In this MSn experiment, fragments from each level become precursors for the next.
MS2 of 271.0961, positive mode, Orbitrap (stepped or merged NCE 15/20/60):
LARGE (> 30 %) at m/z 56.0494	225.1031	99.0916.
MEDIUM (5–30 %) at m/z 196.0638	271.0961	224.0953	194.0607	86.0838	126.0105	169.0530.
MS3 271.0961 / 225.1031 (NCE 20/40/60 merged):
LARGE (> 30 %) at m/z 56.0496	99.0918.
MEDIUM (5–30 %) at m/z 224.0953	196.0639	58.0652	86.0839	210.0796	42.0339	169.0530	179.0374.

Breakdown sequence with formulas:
C11H16ClN4O2+, minus NO2 gives C11H16ClN3+
Adduct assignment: [M+H]+. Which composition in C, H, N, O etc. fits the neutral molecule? C11H15ClN4O2. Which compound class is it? Pyridines and derivatives / Halopyridines. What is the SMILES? CCN(Cc1ccc(Cl)nc1)C(=C[N+](=O)[O-])NC. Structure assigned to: Nitenpyram.
